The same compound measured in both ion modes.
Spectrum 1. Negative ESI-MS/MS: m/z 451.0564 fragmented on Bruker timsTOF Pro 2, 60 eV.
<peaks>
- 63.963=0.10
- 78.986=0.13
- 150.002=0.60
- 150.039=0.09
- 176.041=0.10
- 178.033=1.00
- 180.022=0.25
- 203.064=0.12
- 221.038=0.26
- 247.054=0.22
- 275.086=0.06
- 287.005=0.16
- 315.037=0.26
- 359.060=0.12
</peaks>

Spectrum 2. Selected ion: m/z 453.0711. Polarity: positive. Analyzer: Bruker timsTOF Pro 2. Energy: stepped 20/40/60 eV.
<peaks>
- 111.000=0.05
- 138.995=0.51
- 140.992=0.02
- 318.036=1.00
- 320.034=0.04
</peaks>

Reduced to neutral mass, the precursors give 452.0637 from 451.0564 as [M-H]-, 452.0638 from 453.0711 as [M+H]+.
FORMULA: C20H21ClN2O4S2
FRAGMENTS: from the [M+H]+ precursor, 318.036 C16H13ClNO2S+; 111.000 C6H4Cl+
SMILES: O=C(Nc1sc2c(c1C(=O)NC1CCS(=O)(=O)C1)CCCC2)c1ccccc1Cl
NAME: 2-(2-chlorobenzamido)-N-(1,1-dioxo-1lambda6-thiolan-3-yl)-4,5,6,7-tetrahydro-1-benzothiophene-3-carboxamide
